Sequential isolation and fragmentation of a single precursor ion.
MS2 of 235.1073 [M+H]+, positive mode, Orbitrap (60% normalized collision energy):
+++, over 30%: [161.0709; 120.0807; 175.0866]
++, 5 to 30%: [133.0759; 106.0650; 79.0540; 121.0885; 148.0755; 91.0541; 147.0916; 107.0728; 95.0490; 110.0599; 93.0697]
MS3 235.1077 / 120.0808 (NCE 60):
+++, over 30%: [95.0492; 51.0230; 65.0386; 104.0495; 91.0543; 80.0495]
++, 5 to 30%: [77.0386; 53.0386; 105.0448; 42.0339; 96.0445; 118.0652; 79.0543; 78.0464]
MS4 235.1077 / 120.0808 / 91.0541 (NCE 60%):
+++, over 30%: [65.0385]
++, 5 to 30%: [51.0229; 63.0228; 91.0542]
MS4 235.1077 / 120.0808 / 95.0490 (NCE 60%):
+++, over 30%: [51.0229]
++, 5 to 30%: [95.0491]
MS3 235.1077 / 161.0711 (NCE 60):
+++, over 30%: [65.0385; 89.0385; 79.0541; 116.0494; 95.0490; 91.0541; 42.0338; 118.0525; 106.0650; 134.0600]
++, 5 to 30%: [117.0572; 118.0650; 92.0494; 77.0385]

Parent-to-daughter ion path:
C12H15N2O3+, minus C3H6O2 gives C9H9N2O+
1. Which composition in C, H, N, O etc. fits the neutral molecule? C12H14N2O3
2. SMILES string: Cc1nc2onc(C)c2c(C)c1CCC(=O)O
